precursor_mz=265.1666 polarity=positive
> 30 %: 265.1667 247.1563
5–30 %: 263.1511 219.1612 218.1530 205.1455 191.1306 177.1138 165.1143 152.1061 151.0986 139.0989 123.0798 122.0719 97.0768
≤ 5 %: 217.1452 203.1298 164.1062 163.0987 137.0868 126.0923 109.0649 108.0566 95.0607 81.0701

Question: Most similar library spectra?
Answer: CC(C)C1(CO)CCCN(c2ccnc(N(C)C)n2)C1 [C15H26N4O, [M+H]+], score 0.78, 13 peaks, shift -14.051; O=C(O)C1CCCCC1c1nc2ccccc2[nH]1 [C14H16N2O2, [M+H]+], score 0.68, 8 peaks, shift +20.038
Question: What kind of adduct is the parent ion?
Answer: [M+H]+
Question: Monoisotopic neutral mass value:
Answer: 264.1586
Question: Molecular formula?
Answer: C13H20N4O2
Question: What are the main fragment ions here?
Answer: 247.1563 C13H19N4O+; 219.1612 C12H19N4+; 191.1306 C10H15N4+; 151.0986 C7H11N4+; 122.0719 C6H8N3+
Question: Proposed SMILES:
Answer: CN(C)c1nccc(N2CCCC(CC(=O)O)C2)n1
Question: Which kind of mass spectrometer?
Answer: Bruker timsTOF Pro 2
Question: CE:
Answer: 40 eV
Question: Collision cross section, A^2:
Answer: 159.6
